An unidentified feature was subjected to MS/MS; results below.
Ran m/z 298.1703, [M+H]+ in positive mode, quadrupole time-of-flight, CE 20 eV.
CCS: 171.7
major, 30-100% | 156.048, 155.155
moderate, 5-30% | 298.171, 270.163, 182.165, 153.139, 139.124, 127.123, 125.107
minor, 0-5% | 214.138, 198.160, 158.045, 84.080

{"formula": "C13H23N5OS", "smiles": "N1(CCCNC(=O)c2snnc2C)CCN(CC)CC1"}
